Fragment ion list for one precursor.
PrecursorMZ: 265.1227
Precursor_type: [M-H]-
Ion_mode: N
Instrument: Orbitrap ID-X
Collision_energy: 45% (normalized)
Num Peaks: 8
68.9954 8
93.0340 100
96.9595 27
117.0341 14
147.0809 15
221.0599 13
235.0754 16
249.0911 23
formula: C18H18O2
groups: phenol, benzene ring
smiles: CC=C(C(=CC)c1ccc(O)cc1)c1ccc(O)cc1
name: dienestrol
